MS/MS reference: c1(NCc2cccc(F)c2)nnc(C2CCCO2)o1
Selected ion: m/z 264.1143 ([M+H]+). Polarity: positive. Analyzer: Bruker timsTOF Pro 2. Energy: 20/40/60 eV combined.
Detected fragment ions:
264.1152  100 [C13H15FN3O2+]
71.0493  93 [C4H7O+]
109.0451  38 [C7H6F+]
194.0725  7 [C9H9FN3O+]
83.0293  5
CCS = 160.7
